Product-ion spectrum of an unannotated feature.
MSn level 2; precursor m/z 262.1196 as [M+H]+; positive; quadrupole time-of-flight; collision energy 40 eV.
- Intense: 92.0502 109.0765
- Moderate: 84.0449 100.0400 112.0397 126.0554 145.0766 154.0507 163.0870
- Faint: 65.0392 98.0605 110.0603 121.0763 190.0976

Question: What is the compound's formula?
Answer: C13H15N3O3
Question: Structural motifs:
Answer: amide; imide; pyridine
Question: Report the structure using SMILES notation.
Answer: Cc1cccc(NC(=O)CCN2C(=O)CCC2=O)n1
Question: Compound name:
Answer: 3-(2,5-dioxopyrrolidin-1-yl)-N-(6-methylpyridin-2-yl)propanamide
